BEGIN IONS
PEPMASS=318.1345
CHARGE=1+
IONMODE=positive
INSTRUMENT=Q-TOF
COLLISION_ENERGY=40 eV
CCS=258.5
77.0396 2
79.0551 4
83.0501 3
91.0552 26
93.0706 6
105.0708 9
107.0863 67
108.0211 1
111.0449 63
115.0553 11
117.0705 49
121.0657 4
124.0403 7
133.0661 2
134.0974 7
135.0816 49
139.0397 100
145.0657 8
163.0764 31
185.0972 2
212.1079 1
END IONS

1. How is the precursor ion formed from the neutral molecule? [M+H]+
2. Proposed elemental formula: C17H19NO5
3. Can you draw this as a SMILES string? COCc1ccc(C(=O)NC(C(=O)O)c2cccc(C)c2C)o1
